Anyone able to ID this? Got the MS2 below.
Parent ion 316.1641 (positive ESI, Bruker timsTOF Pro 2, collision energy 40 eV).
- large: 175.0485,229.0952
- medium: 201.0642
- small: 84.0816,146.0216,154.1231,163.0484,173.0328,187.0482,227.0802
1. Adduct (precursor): [M+H]+
2. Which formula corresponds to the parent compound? C15H20F3N3O
3. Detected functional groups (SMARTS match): amide; aniline nitrogen; pyridine; piperidine; trifluoromethyl
4. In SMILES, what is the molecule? CC(C)C(=O)NC1CCCN(c2cc(C(F)(F)F)ccn2)C1
